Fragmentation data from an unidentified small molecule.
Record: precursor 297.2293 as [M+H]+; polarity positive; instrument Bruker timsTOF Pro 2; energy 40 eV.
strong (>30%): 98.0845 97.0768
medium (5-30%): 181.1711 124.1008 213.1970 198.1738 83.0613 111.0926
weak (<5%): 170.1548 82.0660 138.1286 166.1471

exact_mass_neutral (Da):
296.2212
Looking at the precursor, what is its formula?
C15H29N4O2+
Q: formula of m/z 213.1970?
C12H25N2O+
Formula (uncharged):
C15H28N4O2
Unsaturation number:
4
Report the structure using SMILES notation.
C1CN(CC(CC(C)C)OC)CC(c2nc(C)no2)N1C
What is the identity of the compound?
4-(2-methoxy-4-methylpentyl)-1-methyl-2-(3-methyl-1,2,4-oxadiazol-5-yl)piperazine
